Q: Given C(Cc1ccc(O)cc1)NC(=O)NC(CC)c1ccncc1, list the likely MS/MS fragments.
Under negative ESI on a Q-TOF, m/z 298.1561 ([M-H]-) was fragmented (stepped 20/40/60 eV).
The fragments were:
78.036 2
93.035 2
106.043 22
119.050 63
136.077 100
162.055 3
178.098 41
298.157 73
